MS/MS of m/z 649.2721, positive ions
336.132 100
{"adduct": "[2M+Na]+", "formula": "C17H19N3O3", "fragments": "336.132 C17H19N3NaO3+", "rdbe": "10", "instrument": "Bruker timsTOF Pro 2", "collision_energy": "20 eV", "ccs": "244.0"}
